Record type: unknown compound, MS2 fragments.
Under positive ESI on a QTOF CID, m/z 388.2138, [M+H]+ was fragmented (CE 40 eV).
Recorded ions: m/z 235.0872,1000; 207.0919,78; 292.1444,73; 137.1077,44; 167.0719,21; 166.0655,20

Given [M+H]+, one obtains M = 388.2138 - 1.0073 = 387.2065 Da.
Candidate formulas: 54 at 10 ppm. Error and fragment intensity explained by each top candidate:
C12H30FN7O4S +0.3 ppm, 95%
C15H27ClFN9 +0.8 ppm, 90%
C23H25N5O +1.6 ppm, 98%
C11H28F2N9O2P -1.7 ppm, 94%
The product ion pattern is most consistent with C23H25N5O (mass error +1.6 ppm, RDBE 14).
Consistent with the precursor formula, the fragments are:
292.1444 C18H18N3O+, loss of C5H8N2
235.0872 C15H11N2O+, loss of C8H15N3
207.0919 C14H11N2+, loss of C9H15N3O
137.1077 C8H13N2+, loss of C15H13N3O
The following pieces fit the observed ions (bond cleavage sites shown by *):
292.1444 *CCCNC(=O)c1ccc2c(c1)nc(C)n2-c1ccccc1
235.0872 *C(=O)c1ccc2c(c1)nc(C)n2-c1ccccc1
207.0919 *c1ccc2c(c1)nc(C)n2-c1ccccc1
137.1077 *CCCn1nc(C)cc1C
The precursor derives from N-[3-(3,5-dimethyl-1H-pyrazol-1-yl)propyl]-2-methyl-1-phenyl-1H-1,3-benzodiazole-5-carboxamide (C23H25N5O), SMILES Cc1cc(C)n(CCCNC(=O)c2ccc3c(c2)nc(C)n3-c2ccccc2)n1.
